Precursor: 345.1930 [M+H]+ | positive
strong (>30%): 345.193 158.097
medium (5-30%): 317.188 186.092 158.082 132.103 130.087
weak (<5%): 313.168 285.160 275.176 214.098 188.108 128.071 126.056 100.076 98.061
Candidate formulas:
C16H29N2O4P (-2.2 ppm), C18H24N4O3 (+2.6 ppm), C12H29ClN4O5 (+8.9 ppm), C16H23F3N4O (+9.7 ppm); 42 CHNOPSFCl formulas within 10 ppm
What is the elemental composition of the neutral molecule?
C18H24N4O3
What's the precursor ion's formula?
C18H25N4O3+
Formula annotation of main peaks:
158.082 C7H12NO3+, 132.103 C6H14NO2+, 130.087 C6H12NO2+, 128.071 C6H10NO2+, 98.061 C5H8NO+
Anything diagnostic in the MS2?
100.076 = methylene-morpholinium
Note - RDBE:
9
Putative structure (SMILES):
COCC1COCCN1C(=O)Cc1nnn(-c2ccc(C)cc2)c1C
Which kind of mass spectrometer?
Bruker timsTOF Pro 2
Energy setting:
20 eV
CCS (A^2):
186.4
